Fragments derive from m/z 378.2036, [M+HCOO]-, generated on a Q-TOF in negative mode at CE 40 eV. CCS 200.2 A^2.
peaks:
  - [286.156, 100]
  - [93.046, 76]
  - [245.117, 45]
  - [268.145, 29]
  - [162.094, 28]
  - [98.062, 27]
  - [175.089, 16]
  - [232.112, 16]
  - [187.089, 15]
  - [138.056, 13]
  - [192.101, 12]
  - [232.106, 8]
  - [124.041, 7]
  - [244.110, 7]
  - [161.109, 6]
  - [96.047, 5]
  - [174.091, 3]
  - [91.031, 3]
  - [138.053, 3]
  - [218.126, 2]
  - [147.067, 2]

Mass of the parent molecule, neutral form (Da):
333.2052
What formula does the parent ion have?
C19H28N3O5-
Which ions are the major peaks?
286.156 C16H20N3O2-, 268.145 C16H18N3O-, 93.046 C5H5N2-
Interpret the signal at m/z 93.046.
C5H5N2-
To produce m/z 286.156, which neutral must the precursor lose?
C3H8O3
From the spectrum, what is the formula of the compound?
C18H27N3O3
How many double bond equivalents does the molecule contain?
7
Which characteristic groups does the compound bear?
amide; alcohol; aniline nitrogen; pyridine; pyrrolidine
In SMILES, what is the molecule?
CCOC1CC(O)(CNC(=O)C2CN(c3ccccn3)CC2C)C1
